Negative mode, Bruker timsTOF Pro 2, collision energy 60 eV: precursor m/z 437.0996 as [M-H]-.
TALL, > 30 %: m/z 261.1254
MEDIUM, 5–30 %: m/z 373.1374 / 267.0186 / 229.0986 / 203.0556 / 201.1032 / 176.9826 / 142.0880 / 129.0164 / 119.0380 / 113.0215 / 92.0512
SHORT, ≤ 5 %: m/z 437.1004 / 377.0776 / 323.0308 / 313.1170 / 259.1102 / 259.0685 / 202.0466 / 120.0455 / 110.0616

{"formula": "C20H20F2N2O5S", "fragments": "229.0986 C13H13N2O2-; 201.1032 C12H13N2O-; 113.0215 C6H3F2-", "smiles": "COC(=O)C1CCN(C(=O)c2ccc(NS(=O)(=O)c3ccc(F)c(F)c3)cc2)CC1"}
